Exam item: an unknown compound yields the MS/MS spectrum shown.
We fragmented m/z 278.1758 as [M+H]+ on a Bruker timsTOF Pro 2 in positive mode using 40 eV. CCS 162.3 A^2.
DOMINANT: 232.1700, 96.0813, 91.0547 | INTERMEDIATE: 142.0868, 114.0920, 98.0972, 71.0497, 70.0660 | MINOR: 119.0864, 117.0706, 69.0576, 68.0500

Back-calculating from [M+H]+, 278.1758 - 1.0073 yields a neutral mass of 277.1685 Da.
10 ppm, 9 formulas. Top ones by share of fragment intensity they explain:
C13H24FNO4 -1.5 ppm, 64%
C16H23NO3 +2.6 ppm, 100%
C14H20FN5 -6.3 ppm, 85%
C10H24N5O2P +6.4 ppm, 64%
C14H20FN5 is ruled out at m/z 114.0920, a fragment that C16H23NO3 explains as C6H12NO+.
Since C16H23NO3 explains more fragment intensity than any rival, it was chosen (+2.6 ppm, RDBE 6).
MS2 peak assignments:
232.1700 C15H22NO+, loss of formic acid (or H2O + CO) (CH2O2)
142.0868 C7H12NO2+, loss of C9H12O
119.0864 C9H11+, loss of C7H13NO3
114.0920 C6H12NO+, loss of C10H12O2
98.0972 C6H12N+, loss of C10H12O3
96.0813 C6H10N+, loss of C10H14O3
91.0547 C7H7+, loss of C9H17NO3; benzyl/tropylium
71.0497 C4H7O+, loss of C12H17NO2
70.0660 C4H8N+, loss of C12H16O3; pyrrolinium (proline/pyrrolidine immonium)
Substructure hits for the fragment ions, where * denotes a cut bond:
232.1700 *C(C)N1CCC(OCCCc2ccccc2)C1
142.0868 *C1CCN(C(C)C(=O)O)C1
119.0864 *CCCc1ccccc1
98.0972 *C1CCN(C(*)C)C1
These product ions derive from C(=O)(O)C(C)N1CCC(OCCCc2ccccc2)C1, molecular formula C16H23NO3.
